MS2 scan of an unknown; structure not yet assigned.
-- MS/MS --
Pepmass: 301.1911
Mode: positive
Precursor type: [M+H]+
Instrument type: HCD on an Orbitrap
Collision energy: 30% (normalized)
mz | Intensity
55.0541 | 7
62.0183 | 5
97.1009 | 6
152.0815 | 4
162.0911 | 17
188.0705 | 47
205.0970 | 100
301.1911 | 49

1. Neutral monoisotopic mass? 300.1838
2. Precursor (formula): C18H25N2O2+
3. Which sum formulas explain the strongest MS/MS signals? 205.0970 C11H13N2O2+; 188.0705 C11H10NO2+; 162.0911 C10H12NO+; 97.1009 C7H13+; 55.0541 C4H7+
4. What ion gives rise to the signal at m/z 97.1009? C7H13+
5. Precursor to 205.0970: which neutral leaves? C7H12
6. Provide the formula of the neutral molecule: C18H24N2O2
7. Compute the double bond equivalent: 8
8. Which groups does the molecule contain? amide; lactam; benzene ring
9. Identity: N-CYCLOHEPTYL-1-ETHYL-2-OXO-2,3-DIHYDRO-1H-INDOLE-5-CARBOXAMIDE
10. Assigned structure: CCN1C(=O)Cc2cc(C(=O)NC3CCCCCC3)ccc21
